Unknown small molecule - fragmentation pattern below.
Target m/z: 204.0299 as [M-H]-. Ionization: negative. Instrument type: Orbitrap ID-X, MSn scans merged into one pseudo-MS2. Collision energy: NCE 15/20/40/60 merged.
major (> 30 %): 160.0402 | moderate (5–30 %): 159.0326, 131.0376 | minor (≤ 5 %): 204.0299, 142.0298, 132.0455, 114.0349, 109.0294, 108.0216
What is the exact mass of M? 205.0375. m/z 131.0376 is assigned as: C8H5NO-. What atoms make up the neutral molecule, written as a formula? C10H7NO4. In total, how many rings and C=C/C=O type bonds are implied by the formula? 8. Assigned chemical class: Hydroxycinnamic acids and derivatives. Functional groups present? carboxylic acid; phenol; nitrile; benzene ring. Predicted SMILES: N#CC(=Cc1ccc(O)c(O)c1)C(=O)O. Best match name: AG 30.
